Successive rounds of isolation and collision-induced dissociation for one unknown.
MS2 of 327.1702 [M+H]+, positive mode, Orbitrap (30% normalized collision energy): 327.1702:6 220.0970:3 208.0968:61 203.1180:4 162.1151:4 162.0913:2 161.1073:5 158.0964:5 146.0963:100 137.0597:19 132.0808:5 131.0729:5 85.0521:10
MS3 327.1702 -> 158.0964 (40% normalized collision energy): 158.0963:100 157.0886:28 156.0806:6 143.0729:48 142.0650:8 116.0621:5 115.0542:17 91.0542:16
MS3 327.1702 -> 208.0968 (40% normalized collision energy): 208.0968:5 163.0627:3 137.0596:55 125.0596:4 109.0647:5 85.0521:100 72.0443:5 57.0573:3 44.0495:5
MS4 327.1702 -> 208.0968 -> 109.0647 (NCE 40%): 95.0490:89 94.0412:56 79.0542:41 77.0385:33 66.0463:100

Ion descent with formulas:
C19H23N2O3+ -(C8H11NO3)-> C11H12N+
C19H23N2O3+ -(C8H9N)-> C11H14NO3+ -(C4H5NO2)-> C7H9O+
Neutral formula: C19H22N2O3. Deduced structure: COc1cccc(OCC(=O)N2CCN(C)c3ccccc3C2)c1.
